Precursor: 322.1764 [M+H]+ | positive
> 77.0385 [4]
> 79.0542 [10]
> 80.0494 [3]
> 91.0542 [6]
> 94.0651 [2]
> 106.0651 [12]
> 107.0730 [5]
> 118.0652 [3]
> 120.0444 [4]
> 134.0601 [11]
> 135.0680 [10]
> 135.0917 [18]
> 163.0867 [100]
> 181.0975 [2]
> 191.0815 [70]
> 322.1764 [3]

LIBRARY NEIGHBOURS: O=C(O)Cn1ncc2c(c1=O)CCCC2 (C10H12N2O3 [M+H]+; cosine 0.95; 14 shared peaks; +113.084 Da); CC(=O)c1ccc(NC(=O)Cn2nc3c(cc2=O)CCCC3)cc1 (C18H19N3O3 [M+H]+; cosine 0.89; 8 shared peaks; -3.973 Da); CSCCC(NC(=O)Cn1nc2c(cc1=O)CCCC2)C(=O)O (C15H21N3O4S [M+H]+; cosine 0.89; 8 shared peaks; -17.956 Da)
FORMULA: C16H23N3O4
PRECURSOR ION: C16H24N3O4+
FRAGMENTS: 191.0815 C10H11N2O2+, 163.0867 C9H11N2O+, 135.0917 C8H11N2+, 134.0601 C8H8NO+, 106.0651 C7H8N+
SMILES: CCC(C)C(NC(=O)Cn1nc2c(cc1=O)CCCC2)C(=O)O
INSTRUMENT: Orbitrap ID-X, MSn scans merged into one pseudo-MS2
COLLISION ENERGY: stepped or merged NCE 15/20/40/60
